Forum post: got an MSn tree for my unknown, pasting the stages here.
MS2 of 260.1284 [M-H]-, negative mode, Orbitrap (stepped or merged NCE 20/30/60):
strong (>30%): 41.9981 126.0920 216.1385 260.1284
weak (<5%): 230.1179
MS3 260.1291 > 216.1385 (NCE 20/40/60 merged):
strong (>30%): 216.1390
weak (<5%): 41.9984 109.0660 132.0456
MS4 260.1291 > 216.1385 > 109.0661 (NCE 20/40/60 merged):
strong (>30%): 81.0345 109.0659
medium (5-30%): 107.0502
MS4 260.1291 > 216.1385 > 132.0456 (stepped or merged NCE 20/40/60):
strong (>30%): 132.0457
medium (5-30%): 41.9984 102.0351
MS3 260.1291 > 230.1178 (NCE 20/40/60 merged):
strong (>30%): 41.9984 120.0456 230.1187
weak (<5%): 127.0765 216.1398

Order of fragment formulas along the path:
C15H18NO3- -(CO2)-> C14H18NO- -(C7H9N)-> C7H9O-
C15H18NO3- -(CO2)-> C14H18NO- -(C6H12)-> C8H6NO-
C15H18NO3- -(CH2O)-> C14H16NO2-
Formula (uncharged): C15H19NO3. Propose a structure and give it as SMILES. O=C(CCC1CCC1)NCc1ccc(C(=O)O)cc1.
